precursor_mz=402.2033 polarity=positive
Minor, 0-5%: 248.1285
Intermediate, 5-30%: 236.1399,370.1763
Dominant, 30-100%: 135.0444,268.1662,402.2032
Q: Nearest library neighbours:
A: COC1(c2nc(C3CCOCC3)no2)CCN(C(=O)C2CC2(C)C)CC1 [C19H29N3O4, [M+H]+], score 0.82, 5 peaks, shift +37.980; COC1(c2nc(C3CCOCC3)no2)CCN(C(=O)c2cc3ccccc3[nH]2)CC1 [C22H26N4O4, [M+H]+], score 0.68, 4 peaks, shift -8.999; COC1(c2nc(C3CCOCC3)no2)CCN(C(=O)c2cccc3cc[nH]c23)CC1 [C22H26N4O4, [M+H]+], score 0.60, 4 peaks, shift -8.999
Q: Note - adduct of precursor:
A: [M+H]+
Q: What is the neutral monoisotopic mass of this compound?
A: 401.1951
Q: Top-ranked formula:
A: C21H27N3O5
Q: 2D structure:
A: COC1(c2nc(C3CCOCC3)no2)CCN(C(=O)c2cc(C)ccc2O)CC1
Q: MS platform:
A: Bruker timsTOF Pro 2
Q: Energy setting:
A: 20 eV
Q: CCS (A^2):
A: 194.7
